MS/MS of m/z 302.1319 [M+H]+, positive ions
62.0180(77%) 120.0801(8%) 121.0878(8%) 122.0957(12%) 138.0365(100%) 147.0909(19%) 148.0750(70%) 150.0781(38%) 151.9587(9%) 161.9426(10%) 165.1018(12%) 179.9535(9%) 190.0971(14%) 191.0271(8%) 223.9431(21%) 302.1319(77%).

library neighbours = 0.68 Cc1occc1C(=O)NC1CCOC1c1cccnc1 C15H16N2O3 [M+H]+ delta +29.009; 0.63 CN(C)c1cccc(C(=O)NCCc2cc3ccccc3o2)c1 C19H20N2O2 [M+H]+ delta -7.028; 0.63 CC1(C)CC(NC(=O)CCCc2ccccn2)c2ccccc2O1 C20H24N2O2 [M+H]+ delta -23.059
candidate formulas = C16H19N3OS (-0.9 ppm), C18H20ClNO (+4.3 ppm), C9H16FN9S (+4.3 ppm); 15 CHNOPSFCl formulas within 5 ppm
formula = C16H19N3OS
fragments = 190.0971 C10H12N3O+; 165.1018 C9H13N2O+; 150.0781 C8H10N2O+; 148.0750 C9H10NO+; 147.0909 C9H11N2+; 138.0365 C7H8NS+; 122.0957 C8H12N+; 120.0801 C8H10N+
smiles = CCc1ccc(C=NNC(=O)c2cccc(N(C)C)c2)s1
instrument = Orbitrap ID-X
collision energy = NCE 30
